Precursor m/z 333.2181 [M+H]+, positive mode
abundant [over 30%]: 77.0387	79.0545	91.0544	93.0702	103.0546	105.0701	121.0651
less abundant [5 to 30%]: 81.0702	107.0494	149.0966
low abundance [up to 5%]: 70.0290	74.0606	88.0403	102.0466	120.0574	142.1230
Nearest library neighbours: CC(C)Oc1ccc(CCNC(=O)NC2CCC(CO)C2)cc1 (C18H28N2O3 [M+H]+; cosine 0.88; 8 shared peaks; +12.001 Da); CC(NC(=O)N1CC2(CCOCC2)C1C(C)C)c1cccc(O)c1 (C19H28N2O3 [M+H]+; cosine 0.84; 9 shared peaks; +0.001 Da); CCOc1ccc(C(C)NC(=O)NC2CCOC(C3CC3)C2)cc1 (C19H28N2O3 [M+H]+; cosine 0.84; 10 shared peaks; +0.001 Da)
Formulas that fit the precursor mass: C19H28N2O3 (+2.5 ppm), C17H25FN6 (-5.0 ppm), C14H29ClN6O (+5.1 ppm), C13H29N6O2P (+5.6 ppm), C19H28F4 (-5.7 ppm); 19 CHNOPSFCl formulas within 10 ppm
Formula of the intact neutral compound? C19H28N2O3
Major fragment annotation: 121.0651 C8H9O+, 105.0701 C8H9+, 103.0546 C8H7+, 93.0702 C7H9+, 91.0544 C7H7+, 81.0702 C6H9+, 79.0545 C6H7+, 77.0387 C6H5+
Output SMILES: CCOc1ccccc1C(C)NC(=O)N1CCOCC2(CCC2)C1
Which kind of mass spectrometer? Bruker timsTOF Pro 2
CE: 60 eV
CCS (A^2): 180.3
